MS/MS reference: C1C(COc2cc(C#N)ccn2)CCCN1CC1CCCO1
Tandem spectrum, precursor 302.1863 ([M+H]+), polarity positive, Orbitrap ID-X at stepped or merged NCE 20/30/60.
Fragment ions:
Tall (> 30 %) | 182.1539, 302.1863
Medium (5–30 %) | 43.0177, 84.0804, 123.0550, 128.1067
